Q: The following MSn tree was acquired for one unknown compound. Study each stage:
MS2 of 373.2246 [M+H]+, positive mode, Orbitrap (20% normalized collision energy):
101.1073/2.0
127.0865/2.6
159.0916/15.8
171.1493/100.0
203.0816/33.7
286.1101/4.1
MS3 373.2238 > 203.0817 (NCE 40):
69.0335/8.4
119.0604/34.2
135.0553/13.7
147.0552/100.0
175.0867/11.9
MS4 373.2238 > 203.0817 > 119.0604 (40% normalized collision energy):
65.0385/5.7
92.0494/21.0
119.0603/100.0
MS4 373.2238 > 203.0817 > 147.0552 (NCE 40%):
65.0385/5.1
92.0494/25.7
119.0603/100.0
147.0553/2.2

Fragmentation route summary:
C20H29N4O3+ -(C9H18N2O)-> C11H11N2O2+ -(C4H4O2)-> C7H7N2+
C20H29N4O3+ -(C9H18N2O)-> C11H11N2O2+ -(C3H4O)-> C8H7N2O+
State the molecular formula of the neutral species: C20H28N4O3. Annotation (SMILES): CC(C)C(=O)N1CCCN(C(=O)Nc2ccccc2N2CCCC2=O)CC1.
